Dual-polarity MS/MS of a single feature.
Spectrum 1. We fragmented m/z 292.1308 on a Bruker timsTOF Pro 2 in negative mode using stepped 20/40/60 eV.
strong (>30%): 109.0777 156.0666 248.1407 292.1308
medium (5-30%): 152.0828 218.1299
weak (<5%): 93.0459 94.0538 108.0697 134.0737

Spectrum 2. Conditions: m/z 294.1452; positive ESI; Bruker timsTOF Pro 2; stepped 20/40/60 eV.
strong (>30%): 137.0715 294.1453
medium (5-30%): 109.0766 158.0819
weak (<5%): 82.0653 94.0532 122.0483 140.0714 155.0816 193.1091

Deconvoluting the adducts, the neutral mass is 293.1381 from 292.1308 as [M-H]-; 293.1379 from 294.1452 as [M+H]+.
{"formula": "C14H19N3O4", "fragments": "from the [M-H]- precursor, 248.1407 C13H18N3O2-, 218.1299 C12H16N3O-, 156.0666 C7H10NO3-, 152.0828 C7H10N3O-, 109.0777 C6H9N2-", "smiles": "CC(C)c1nc(C(=O)N2CC3COCC3(C(=O)O)C2)c[nH]1"}
